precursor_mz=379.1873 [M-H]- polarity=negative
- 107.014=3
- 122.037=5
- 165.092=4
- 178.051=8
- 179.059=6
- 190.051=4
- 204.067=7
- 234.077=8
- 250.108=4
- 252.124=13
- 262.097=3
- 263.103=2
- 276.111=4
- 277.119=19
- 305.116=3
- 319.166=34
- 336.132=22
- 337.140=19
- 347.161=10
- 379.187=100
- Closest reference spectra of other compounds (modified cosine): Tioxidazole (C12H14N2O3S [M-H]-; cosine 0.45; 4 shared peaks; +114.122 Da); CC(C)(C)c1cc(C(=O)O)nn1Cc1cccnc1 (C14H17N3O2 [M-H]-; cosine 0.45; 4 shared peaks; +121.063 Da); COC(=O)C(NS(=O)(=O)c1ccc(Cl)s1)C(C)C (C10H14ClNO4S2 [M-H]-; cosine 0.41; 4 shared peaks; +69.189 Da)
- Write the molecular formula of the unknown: C19H28N2O6
- Identify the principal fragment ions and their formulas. 337.140 C16H21N2O6-; 336.132 C16H20N2O6-; 319.166 C17H23N2O4-; 277.119 C14H17N2O4-; 252.124 C13H18NO4-
- Proposed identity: 2-[({4-[3-methoxy-4-(propan-2-yloxy)benzoyl]morpholin-2-yl}methyl)(methyl)amino]acetic acid
- Tentative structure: COc1cc(C(=O)N2CCOC(CN(C)CC(=O)O)C2)ccc1OC(C)C
- Instrument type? Bruker timsTOF Pro 2
- Which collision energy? stepped 20/40/60 eV
- CCS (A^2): 199.8
